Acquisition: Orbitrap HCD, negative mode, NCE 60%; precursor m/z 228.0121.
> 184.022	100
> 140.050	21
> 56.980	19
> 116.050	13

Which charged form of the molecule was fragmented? [M-H]-. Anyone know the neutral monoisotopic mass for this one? 229.0197. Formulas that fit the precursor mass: C12H7NO2S (-1.6 ppm), C6H6F3NO5 (-1.9 ppm), C9H5F2NO4 (+3.1 ppm), C6H10Cl2FN3O (+3.8 ppm); 8 CHNOPSFCl formulas within 5 ppm. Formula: C12H7NO2S. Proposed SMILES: c12nc3ccccc3cc1cc(C(=O)O)s2.
